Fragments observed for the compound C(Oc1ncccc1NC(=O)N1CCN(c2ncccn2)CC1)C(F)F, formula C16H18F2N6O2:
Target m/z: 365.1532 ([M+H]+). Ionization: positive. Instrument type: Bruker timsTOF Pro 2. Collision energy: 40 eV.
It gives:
95.0603 (4, C5H7N2+), 122.0717 (100, C6H8N3+), 133.0636 (4), 148.0873 (47, C8H10N3+), 149.0826 (66, C7H9N4+), 165.1139 (15, C8H13N4+), 191.0933 (45, C9H11N4O+), 201.0474 (8, C8H7F2N2O2+)
